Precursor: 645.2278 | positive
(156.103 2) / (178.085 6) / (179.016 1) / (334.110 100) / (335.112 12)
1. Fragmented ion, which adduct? [2M+Na]+
2. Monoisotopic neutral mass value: 311.1191
3. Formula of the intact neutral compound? C15H21NO4S
4. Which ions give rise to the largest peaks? 178.085 C8H13NNaO2+
5. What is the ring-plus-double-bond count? 6
6. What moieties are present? amide, sulfone, alcohol, benzene ring, piperidine
7. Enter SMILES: Cc1ccc(S(=O)(=O)CCC(=O)N2CCC(O)CC2)cc1
8. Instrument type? Bruker timsTOF Pro 2
9. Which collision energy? 60 eV
10. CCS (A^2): 254.9
